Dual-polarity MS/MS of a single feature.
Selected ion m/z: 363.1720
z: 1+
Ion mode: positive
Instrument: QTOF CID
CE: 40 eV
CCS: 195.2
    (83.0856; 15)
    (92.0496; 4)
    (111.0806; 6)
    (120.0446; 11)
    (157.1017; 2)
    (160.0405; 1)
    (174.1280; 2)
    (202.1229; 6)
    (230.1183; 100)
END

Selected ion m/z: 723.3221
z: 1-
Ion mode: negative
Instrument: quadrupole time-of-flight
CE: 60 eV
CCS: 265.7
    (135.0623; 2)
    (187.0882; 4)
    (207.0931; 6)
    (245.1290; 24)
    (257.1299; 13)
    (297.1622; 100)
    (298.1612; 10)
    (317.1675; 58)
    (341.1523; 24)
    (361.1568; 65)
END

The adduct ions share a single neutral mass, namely 362.1647 from 363.1720 as [M+H]+; 362.1647 from 723.3221 as [2M-H]-.
1. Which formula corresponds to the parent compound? C19H23FN2O4
2. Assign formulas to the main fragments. from the [M+H]+ precursor, 202.1229 C13H16NO+, 120.0446 C7H6NO+, 111.0806 C7H11O+, 92.0496 C6H6N+, 83.0856 C6H11+
3. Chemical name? 1-(3-cyclohexaneamidobenzoyl)-3-fluoropyrrolidine-3-carboxylic acid
4. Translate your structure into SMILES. O=C(Nc1cccc(C(=O)N2CCC(F)(C(=O)O)C2)c1)C1CCCCC1
